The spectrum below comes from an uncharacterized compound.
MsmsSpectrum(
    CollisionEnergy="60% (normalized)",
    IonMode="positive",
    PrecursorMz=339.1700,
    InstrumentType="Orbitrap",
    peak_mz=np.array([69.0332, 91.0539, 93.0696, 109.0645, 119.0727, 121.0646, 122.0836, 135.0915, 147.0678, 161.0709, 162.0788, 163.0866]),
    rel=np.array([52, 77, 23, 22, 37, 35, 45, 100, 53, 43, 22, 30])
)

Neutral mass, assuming [M+H]+: 339.1700 - 1.0073 = 338.1627 Da.
Searched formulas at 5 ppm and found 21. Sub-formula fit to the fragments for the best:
C20H22N2O3 -0.9 ppm, 100%
C15H23ClN6O +1.6 ppm, 100%
C14H23N6O2P +2.1 ppm, 100%
C13H22N8OS -3.0 ppm, 100%
C13H19FN8O2 +3.6 ppm, 100%
Candidate C20H22N2O3 preferred (-0.9 ppm, RDBE 11); candidates such as C15H23ClN6O achieve the same coverage only with more heteroatom kinds.
My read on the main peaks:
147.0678 C9H9NO+, loss of C11H14NO2
135.0915 C8H11N2+, loss of C12H12O3
122.0836 C7H10N2+, loss of C13H13O3
91.0539 C7H7+, loss of C13H16N2O3
69.0332 C4H5O+, loss of C16H18N2O2
Annotated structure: N-(2-methyl-5-{[(2-methylphenoxy)acetyl]amino}phenyl)cyclopropanecarboxamide (C20H22N2O3), Cc1ccc(NC(=O)COc2ccccc2C)cc1NC(=O)C1CC1
